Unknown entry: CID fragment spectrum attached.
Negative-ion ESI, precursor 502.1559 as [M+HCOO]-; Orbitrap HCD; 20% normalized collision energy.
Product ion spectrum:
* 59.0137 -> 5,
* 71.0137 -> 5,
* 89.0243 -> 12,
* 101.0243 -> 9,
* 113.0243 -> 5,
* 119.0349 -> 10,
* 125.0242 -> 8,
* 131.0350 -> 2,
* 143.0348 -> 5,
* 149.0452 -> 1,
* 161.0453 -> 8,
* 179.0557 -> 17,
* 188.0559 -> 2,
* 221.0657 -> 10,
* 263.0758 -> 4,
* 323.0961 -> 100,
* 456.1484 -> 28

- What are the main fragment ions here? 456.1484 C20H26NO11-; 179.0557 C6H11O6-; 89.0243 C3H5O3-
- Identify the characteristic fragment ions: 113.0243 = hexuronic-acid or hexose ring fragment, 59.0137 = acetate or sugar cross-ring ion
- Write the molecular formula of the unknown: C20H27NO11
- Report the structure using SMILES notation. N#CC(OC1OC(COC2OC(CO)C(O)C(O)C2O)C(O)C(O)C1O)c1ccccc1
